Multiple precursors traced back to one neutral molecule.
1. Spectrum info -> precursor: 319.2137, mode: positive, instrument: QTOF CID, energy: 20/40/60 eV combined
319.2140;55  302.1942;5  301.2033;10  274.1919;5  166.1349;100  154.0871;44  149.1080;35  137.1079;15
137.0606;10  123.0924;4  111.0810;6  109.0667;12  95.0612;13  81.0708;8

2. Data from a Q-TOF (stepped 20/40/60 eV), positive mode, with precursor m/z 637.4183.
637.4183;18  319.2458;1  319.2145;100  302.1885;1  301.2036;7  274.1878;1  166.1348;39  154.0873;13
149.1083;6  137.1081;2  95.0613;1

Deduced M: 318.2064 from 319.2137 as [M+H]+; 318.2055 from 637.4183 as [2M+H]+.
What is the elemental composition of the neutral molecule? C17H26N4O2. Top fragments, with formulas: from the [M+H]+ precursor, 166.1349 C9H16N3+; 154.0871 C8H12NO2+; 149.1080 C9H13N2+; 137.1079 C8H13N2+; 95.0612 C5H7N2+. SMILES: CC1(C)Cc2[nH]ncc2CN(C(=O)CCC2(C)CCC(=O)N2)C1.
